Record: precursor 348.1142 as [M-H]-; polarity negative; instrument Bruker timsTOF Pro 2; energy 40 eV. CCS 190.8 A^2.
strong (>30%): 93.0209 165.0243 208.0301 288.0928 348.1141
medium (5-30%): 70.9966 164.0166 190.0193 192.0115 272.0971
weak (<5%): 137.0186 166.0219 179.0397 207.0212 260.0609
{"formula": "C15H19N5O3S", "smiles": "Cc1nc(-c2nnc[nH]2)sc1C(=O)NC1(C(=O)OC)CCCCC1", "name": "methyl 1-[4-methyl-2-(4H-1,2,4-triazol-3-yl)-1,3-thiazole-5-amido]cyclohexane-1-carboxylate"}
